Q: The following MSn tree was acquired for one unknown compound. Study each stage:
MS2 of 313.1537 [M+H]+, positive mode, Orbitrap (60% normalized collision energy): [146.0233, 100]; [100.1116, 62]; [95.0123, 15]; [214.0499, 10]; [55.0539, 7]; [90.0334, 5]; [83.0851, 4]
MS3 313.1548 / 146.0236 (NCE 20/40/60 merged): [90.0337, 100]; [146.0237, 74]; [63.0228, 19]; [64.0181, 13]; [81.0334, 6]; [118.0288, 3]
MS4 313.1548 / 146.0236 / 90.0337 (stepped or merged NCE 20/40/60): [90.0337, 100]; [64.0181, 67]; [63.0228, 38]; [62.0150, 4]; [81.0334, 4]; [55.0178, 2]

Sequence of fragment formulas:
C18H21N2O3+, minus C10H17NO gives C8H4NO2+, minus C2O2 gives C6H4N+
FORMULA: C18H20N2O3
SMILES: CC1CCCN(C(=O)c2ccccc2NC(=O)c2ccco2)C1
